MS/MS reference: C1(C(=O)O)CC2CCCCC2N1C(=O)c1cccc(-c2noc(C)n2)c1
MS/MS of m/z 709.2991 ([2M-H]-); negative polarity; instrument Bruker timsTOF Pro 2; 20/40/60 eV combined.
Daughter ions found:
m/z 241.1345 Th / 0.04; 266.1299 Th / 0.07; 268.1456 Th / 0.09; 310.1557 Th / 0.07; 354.1462 Th / 1.00
